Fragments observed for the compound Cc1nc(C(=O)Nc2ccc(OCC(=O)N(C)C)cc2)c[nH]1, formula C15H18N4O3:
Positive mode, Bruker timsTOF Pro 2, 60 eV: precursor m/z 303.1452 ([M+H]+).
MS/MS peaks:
109.040:100[C5H5N2O+] 81.045:35[C4H5N2+] 109.052:14 108.044:5[C6H6NO+] 122.061:4[C7H8NO+] 80.049:3[C5H6N+]
Ion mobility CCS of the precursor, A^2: 166.7
